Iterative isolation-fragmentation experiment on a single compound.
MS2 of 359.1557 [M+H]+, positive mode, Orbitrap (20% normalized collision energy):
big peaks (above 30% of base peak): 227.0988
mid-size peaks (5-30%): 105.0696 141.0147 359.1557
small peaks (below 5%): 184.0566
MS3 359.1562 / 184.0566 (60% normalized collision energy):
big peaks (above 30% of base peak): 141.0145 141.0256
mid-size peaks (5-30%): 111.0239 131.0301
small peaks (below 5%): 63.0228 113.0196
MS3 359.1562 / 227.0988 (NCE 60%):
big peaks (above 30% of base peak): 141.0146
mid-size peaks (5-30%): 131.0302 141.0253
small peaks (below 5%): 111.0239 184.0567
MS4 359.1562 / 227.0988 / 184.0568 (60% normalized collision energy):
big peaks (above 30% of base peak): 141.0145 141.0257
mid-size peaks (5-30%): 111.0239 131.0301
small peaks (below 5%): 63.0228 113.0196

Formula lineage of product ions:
C20H21F2N2O2+, minus C11H13NO gives C9H8F2NO+
C20H21F2N2O2+, minus C9H8O gives C11H13F2N2O+, minus C2H5N gives C9H8F2NO+
Based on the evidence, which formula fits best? C20H20F2N2O2. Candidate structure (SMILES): Cc1ccc(CC(=O)N2CCN(C(=O)c3ccc(F)cc3F)CC2)cc1.
